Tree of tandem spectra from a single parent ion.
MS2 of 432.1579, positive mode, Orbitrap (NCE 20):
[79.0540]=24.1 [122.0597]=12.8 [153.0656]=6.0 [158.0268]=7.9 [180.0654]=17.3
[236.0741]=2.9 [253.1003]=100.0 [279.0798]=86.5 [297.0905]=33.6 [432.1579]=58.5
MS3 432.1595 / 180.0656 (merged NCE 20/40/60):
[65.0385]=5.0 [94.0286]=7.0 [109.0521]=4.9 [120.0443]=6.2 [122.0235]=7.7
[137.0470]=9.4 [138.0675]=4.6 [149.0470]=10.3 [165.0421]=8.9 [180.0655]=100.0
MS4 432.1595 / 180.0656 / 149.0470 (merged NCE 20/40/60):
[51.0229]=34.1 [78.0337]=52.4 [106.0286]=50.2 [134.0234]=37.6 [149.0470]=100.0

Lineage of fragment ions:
C21H26N3O5S+, minus C12H16N2O2S gives C9H10NO3+, minus CH3O gives C8H7NO2+
adduct: [M+H]+
formula: C21H25N3O5S
smiles: N(C1CC2CC1CN2C(=O)Nc1cc(OC)cc(OC)c1)S(=O)(=O)c1ccccc1
